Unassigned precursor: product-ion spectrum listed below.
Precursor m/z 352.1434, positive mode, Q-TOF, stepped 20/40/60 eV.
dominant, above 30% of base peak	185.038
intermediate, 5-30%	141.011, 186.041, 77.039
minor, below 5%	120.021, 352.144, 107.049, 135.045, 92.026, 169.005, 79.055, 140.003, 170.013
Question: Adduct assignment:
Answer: [M+H]+
Question: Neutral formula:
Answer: C17H22ClN3O3
Question: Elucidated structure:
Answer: COc1cc(CNc2nnc(CC3CCCC3)o2)cc(Cl)c1OC
